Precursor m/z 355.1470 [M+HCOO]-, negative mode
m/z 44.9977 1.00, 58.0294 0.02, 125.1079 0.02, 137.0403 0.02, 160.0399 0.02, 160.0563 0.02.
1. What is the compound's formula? C16H20F2N2O2
2. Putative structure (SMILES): CC(=O)NC(CC(=O)NC1CCCC1)c1c(F)cccc1F
3. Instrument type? Orbitrap ID-X
4. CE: NCE 60
